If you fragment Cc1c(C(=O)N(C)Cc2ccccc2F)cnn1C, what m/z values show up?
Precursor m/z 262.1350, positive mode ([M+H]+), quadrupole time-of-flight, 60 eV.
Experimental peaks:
ProductMz:
83.029 89.039 109.045 123.056
int:
0.50 0.06 1.00 0.11
CCS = 157.1
